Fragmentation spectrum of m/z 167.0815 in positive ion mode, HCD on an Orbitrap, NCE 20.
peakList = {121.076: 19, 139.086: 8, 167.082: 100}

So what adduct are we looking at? [M+H]+
What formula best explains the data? C8H10N2O2
Fragment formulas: 139.086 C7H11N2O+; 121.076 C7H9N2+
Putative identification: 2-methyl-2-(pyrimidin-5-yl)propanoic acid
Write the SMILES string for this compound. CC(C)(C(=O)O)c1cncnc1
